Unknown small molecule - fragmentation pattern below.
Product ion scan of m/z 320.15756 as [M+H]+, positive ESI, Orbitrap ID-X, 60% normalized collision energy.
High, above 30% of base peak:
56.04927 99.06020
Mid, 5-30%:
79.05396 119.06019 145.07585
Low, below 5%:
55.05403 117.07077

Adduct [M+H]+ -> M = 320.15756 - 1.0073 = 319.1503 Da
Of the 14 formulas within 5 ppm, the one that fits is C17H19F2N3O (+2.1 ppm, RDBE 9).
Which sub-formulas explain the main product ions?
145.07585 C9H9N2+, loss of C8H11F2NO
119.06019 C7H7N2+, loss of C10H13F2NO
99.06020 C6H8F+, loss of C11H12FN3O
79.05396 C6H7+, loss of C11H13F2N3O
56.04927 C3H6N+, loss of C14H14F2N2O
The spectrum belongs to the C17H19F2N3O compound O=C(C1CCC(F)(F)CC1)N1CC(n2cnc3ccccc32)C1.
